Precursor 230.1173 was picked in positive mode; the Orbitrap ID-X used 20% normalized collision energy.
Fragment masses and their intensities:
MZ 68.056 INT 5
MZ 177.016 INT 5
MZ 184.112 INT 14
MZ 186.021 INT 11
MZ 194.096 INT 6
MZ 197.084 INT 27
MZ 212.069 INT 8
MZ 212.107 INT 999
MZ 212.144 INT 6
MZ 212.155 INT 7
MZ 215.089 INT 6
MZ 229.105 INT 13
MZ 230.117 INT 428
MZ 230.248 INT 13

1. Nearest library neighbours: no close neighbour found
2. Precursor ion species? [M+H]+
3. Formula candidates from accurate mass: C14H15NO2 (-1.1 ppm), C5H17FN5O2P (-1.6 ppm), C6H17ClFN5O (-2.4 ppm), C9H16ClN5 (+2.6 ppm); 6 CHNOPSFCl formulas within 5 ppm
4. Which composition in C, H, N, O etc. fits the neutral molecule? C14H15NO2
5. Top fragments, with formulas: 212.107 C14H14NO+
6. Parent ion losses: H2O (water) to 212.107
7. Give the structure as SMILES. Cc1ccc(-n2c(C)ccc2C)c(C(=O)O)c1
